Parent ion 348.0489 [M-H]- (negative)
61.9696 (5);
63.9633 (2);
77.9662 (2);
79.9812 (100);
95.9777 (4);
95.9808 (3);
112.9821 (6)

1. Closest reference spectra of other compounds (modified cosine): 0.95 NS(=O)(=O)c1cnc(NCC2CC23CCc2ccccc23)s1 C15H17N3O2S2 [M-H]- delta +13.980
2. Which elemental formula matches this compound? C15H15N3O3S2
3. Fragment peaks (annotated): 79.9812 H2NO2S-, 61.9696 NOS-
4. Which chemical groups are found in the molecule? methoxy; sulfonamide; benzene ring; thiazole
5. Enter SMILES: O=S(N)(=O)c1cnc(NCc2c(OC)ccc3ccccc23)s1
6. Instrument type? Bruker timsTOF Pro 2
7. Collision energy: 60 eV
8. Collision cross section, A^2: 181.7
